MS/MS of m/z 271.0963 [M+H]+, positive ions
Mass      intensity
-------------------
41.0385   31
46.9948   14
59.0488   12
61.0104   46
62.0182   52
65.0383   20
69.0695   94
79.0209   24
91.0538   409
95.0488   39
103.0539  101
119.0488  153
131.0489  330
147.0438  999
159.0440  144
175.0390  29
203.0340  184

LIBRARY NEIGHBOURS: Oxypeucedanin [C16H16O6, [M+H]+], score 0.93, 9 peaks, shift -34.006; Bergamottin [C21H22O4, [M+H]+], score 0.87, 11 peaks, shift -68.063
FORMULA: C16H14O4
FRAGMENTS: 203.0340 C11H7O4+, 159.0440 C10H7O2+, 69.0695 C5H9+, 41.0385 C3H5+
CLASS: Phenylpropanoids and polyketides > Coumarins and derivatives > Furanocoumarins
NP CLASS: Shikimates and Phenylpropanoids > Coumarins > Furocoumarins
SMILES: CC(C)=CCOc1c2ccoc2cc2oc(=O)ccc12
NAME: Isoimperatorin
MAIN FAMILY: Apiaceae
INSTRUMENT: Orbitrap ID-X
COLLISION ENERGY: 60% (normalized)
